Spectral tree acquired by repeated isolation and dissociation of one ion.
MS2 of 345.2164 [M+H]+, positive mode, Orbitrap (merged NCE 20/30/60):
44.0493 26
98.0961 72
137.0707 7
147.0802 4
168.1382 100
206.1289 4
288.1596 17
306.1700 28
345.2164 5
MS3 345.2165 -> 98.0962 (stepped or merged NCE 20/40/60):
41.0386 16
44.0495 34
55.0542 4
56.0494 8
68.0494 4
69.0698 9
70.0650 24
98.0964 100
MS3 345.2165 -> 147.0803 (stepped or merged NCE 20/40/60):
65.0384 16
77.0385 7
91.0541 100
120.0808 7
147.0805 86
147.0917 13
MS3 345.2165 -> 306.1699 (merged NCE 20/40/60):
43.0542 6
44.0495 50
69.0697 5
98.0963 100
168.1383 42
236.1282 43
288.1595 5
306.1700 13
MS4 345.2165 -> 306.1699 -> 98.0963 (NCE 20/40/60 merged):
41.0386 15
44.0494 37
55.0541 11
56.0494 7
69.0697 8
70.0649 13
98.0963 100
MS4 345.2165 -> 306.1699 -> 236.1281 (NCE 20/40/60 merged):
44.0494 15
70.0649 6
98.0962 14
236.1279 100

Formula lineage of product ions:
C20H29N2O3+ -(C14H17NO3)-> C6H12N+
C20H29N2O3+ -(C10H18N2O2)-> C10H11O+
{"formula": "C20H28N2O3", "smiles": "CCCC(=O)N1CCCC(COc2ccc(C(=O)NC3CC3)cc2)C1", "name": "4-[(1-BUTANOYLPIPERIDIN-3-YL)METHOXY]-N-CYCLOPROPYLBENZAMIDE"}
